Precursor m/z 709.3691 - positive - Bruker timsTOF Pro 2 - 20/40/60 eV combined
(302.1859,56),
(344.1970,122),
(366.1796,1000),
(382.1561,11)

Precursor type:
[2M+Na]+
So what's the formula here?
C19H25N3O3
Determine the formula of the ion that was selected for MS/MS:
C38H50N6NaO6+
Interpreted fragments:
366.1796 C19H25N3NaO3+, 302.1859 C17H24N3O2+
Compound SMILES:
CCOc1ccc(CCC2CCN(C(=O)c3noc(C)n3)CC2)cc1
